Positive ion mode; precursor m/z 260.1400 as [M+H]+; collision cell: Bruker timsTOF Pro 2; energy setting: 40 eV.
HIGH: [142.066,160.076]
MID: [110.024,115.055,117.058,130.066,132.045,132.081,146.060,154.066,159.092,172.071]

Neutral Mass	259.1321
Precursor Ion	C14H18N3O2+
Fragments	160.076 C10H10NO+; 146.060 C9H8NO+; 130.066 C9H8N+; 115.055 C9H7+; 110.024 C5H4NO2+
Formula	C14H17N3O2
Rdbe	8
Groups	amide, secondary amine, benzene ring
Smiles	CCNCc1cccc(NC(=O)c2ncoc2C)c1
